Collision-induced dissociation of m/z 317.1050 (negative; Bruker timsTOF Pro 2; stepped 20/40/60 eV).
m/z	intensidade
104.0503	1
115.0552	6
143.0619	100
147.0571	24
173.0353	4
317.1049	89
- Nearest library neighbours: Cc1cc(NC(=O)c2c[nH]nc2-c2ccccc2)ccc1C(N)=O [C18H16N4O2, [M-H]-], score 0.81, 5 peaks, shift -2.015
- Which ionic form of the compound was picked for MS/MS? [M-H]-
- Candidate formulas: C18H14N4O2 (+1.9 ppm), C14H19FO7 (+2.5 ppm), C8H21ClFN6O2P (-4.2 ppm), C13H15ClN8 (+4.6 ppm), C9H22N2O8S (+8.1 ppm); 59 CHNOPSFCl formulas within 10 ppm
- Based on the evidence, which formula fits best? C18H14N4O2
- Peak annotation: 173.0353 C9H5N2O2-, 147.0571 C8H7N2O-, 143.0619 C9H7N2-
- Which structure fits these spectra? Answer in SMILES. c1ccc(-c2n[nH]cc2C(=O)Nc2ccc3c(c2)C(=O)NC3)cc1
